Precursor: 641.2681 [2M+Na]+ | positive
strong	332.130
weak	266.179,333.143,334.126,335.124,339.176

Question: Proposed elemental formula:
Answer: C16H23NO3S
Question: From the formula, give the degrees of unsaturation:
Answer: 6
Question: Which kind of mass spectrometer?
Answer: Bruker timsTOF Pro 2
Question: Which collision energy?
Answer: 40 eV
Question: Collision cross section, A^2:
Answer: 251.2
